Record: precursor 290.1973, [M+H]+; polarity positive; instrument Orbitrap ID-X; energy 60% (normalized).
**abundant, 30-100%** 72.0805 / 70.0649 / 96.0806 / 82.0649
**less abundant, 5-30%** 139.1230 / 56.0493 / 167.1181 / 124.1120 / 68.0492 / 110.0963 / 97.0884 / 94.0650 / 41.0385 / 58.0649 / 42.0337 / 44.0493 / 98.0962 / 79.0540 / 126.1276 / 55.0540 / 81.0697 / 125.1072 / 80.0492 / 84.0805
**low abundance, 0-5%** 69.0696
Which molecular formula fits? C15H23N5O. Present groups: lactam, tertiary amine, piperidine. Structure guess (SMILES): O=C1C(N2CCCC(Cn3ccnn3)C2)CCN1C1CC1.
